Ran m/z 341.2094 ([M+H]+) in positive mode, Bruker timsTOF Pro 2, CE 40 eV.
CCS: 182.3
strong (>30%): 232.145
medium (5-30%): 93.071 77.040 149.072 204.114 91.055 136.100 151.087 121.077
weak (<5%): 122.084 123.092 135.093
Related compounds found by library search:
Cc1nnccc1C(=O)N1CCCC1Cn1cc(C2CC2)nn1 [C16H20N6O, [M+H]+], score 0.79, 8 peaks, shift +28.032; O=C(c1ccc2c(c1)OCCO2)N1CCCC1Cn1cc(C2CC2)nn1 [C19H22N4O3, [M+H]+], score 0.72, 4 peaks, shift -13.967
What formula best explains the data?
C18H24N6O
Which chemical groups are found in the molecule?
amide, pyrrolidine
Structure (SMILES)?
CCc1nnc(C)cc1C(=O)N1CCCC1Cn1cc(C2CC2)nn1
